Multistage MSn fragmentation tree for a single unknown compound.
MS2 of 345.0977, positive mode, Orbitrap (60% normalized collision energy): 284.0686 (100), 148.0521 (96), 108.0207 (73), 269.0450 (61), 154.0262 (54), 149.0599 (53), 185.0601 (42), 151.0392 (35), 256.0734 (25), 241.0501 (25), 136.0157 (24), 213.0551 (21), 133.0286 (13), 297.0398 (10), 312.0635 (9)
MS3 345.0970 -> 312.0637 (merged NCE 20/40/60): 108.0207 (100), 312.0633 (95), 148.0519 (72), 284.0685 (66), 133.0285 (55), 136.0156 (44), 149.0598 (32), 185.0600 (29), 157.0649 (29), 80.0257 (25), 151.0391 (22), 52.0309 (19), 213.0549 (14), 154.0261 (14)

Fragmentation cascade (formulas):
C18H17O7+ -(CH5O)-> C17H12O6+
Q: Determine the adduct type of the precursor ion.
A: [M+H]+
Q: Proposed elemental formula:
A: C18H16O7
Q: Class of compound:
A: O-methylated flavonoids
Q: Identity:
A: Eupatorin
Q: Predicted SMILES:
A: COc1ccc(-c2cc(=O)c3c(O)c(OC)c(OC)cc3o2)cc1O
Q: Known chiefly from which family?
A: Asteraceae
